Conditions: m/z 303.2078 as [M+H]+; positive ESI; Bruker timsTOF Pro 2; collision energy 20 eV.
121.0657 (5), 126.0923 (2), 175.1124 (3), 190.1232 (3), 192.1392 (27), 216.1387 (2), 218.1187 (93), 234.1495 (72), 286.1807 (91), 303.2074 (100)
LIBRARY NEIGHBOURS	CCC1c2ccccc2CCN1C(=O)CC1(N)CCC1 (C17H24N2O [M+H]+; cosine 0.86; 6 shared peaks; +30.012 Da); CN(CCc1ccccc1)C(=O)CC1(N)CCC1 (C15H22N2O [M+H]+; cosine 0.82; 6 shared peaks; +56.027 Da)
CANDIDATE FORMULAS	C18H26N2O2 (+3.6 ppm), C8H24F2N8O2 (+4.9 ppm), C13H26F4N2O (+7.9 ppm), C11H23FN8O (+8.7 ppm), C23H26 (-9.7 ppm); 13 CHNOPSFCl formulas within 10 ppm
FORMULA	C18H26N2O2
PRECURSOR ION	C18H27N2O2+
FRAGMENTS	286.1807 C18H24NO2+; 234.1495 C14H20NO2+; 218.1187 C13H16NO2+
SMILES	COc1ccccc1CC1CCCN1C(=O)CC1(N)CCC1
